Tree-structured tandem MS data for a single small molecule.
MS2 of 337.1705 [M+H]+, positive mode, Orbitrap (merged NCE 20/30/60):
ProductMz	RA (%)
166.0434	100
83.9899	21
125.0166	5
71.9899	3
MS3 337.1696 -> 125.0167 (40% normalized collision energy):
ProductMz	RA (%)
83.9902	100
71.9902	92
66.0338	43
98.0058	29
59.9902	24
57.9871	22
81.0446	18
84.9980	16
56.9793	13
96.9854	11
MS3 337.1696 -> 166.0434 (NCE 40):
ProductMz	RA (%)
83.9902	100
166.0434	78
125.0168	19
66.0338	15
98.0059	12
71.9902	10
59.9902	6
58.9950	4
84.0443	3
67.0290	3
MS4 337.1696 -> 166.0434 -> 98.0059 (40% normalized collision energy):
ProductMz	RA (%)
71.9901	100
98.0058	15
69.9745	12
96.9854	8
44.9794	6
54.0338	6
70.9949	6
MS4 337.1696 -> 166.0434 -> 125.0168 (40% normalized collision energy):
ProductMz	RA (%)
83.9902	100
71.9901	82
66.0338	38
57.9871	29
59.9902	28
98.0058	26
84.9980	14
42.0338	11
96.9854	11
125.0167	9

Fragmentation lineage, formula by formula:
C16H25N4O2S+ -(C9H17NO2)-> C7H8N3S+ -(C2H3N)-> C5H5N2S+
- Formula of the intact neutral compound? C16H24N4O2S
- Annotated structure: Cc1nn2c(CNC3CCOC4(CCOCC4)C3)c(C)nc2s1
